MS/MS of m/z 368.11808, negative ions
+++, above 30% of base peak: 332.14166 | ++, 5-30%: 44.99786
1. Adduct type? [M+Cl]-
2. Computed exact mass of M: 333.1489
3. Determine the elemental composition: C17H20FN3O3
4. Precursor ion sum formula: C17H20ClFN3O3-
5. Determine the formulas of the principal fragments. 332.14166 C17H19FN3O3-; 44.99786 CHO2-
6. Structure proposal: c1cc(F)ccc1-n1ncc(C(=O)NCC(C)CC(=O)O)c1CC
7. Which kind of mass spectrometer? Orbitrap ID-X
8. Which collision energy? NCE 20
